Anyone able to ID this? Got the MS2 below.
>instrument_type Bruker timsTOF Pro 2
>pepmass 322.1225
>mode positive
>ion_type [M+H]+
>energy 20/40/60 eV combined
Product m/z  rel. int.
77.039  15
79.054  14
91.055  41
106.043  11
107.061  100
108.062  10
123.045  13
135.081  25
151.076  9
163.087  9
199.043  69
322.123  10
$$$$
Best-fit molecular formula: C15H19N3O3S. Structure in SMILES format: CCOc1ccc(S(=O)(=O)NC(C)c2cnccn2)cc1C.
